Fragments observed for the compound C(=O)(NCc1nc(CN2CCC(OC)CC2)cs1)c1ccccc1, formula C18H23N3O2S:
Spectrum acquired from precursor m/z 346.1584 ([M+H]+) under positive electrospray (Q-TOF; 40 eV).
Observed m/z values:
**W, up to 5%** 77.039 [C6H5+] 233.057 314.132 [C17H20N3OS+]
**M, 5 to 30%** 98.006 [C4H4NS+] 134.061 [C8H8NO+]
**S, over 30%** 105.034 [C7H5O+] 231.059 [C12H11N2OS+]
CCS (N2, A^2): 179.3
